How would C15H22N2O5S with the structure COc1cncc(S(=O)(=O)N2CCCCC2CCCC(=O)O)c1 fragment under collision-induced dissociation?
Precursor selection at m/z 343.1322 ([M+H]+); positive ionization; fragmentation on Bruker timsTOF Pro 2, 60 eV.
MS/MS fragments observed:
67.0419 = 11.8 | 78.0339 = 17.0 | 80.0497 = 10.2 | 82.0657 = 12.6 | 84.0806 = 15.3 | 93.0215 = 51.1 | 95.0372 = 12.5 | 96.0812 = 31.9 | 98.0603 = 19.1 | 108.0449 = 100.0 | 109.0522 = 59.9 | 110.0973 = 11.2 | 124.1128 = 34.7 | 126.0551 = 14.3 | 152.1069 = 22.4 | 154.1225 = 28.0
Ion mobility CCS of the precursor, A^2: 175.7
